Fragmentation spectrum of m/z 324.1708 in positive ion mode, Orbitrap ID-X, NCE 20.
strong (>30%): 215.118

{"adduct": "[M+H]+", "candidate_formulas": "C19H21N3O2 (+0.5 ppm), C16H25ClF3N (+2.4 ppm), C11H25N5O4S (+2.5 ppm), C14H22ClN7 (+3.1 ppm), C14H21F4N3O (+4.5 ppm); 14 CHNOPSFCl formulas within 5 ppm", "formula": "C19H21N3O2", "name": "2-(3-{[(2-methylpyridin-4-yl)oxy]methyl}piperidin-1-yl)-1,3-benzoxazole", "smiles": "Cc1cc(OCC2CCCN(c3nc4ccccc4o3)C2)ccn1"}
